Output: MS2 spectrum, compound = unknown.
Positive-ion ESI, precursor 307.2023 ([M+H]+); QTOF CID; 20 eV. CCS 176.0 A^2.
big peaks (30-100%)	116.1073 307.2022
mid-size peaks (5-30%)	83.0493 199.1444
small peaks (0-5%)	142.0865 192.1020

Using [M+H]+, the arithmetic 307.2023 - 1.0073 gives 306.1950 Da for M.
Formula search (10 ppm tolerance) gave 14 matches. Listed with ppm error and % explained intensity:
C10H26N8OS 0.0 ppm, 100%
C17H26N2O3 +2.2 ppm, 100%
C12H27ClN6O +5.0 ppm, 100%
Rather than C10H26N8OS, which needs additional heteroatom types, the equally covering C17H26N2O3 is selected (+2.2 ppm, RDBE 6).
Peak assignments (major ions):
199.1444 C10H19N2O2+, loss of C7H8O
116.1073 C6H14NO+, loss of C11H13NO2
83.0493 C5H7O+, loss of C12H20N2O2
Fragment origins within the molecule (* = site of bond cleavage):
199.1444 *CC(C)NC(=O)N(C)CC1CCOC1
116.1073 *N(C)CC1CCOC1
83.0493 *CC1CCOC1
Confirmed: Cc1ccc(OCC(C)NC(=O)N(C)CC2CCOC2)cc1 (C17H26N2O3).
